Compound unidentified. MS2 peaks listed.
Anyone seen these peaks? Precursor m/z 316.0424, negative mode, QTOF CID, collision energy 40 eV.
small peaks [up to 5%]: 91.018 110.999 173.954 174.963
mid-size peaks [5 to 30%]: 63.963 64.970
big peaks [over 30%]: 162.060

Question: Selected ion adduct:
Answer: [M-H]-
Question: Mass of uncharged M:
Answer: 317.0489
Question: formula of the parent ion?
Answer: C13H15ClNO4S-
Question: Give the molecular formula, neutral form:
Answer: C13H16ClNO4S
Question: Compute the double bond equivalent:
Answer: 6
Question: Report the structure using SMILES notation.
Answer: O=C(O)c1ccc(Cl)c(S(=O)(=O)N2CCCCCC2)c1
